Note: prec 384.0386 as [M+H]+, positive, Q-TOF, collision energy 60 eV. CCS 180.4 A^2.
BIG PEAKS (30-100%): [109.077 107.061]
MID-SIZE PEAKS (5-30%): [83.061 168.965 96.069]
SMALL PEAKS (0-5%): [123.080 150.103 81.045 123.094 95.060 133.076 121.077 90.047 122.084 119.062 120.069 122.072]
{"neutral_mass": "383.0303", "precursor_ion": "C15H19BrN3O2S+", "fragments": "168.965 C7H6Br+; 150.103 C8H12N3+; 109.077 C6H9N2+; 107.061 C6H7N2+; 96.069 C5H8N2+; 95.060 C5H7N2+; 83.061 C4H7N2+; 81.045 C4H5N2+", "formula": "C15H18BrN3O2S", "rdbe": "8", "groups": "sulfonamide, benzene ring, pyrrolidine, imidazole, aryl bromide", "smiles": "C1CN(S(=O)(=O)c2ccc(C)c(Br)c2)CC1c1nccn1C"}
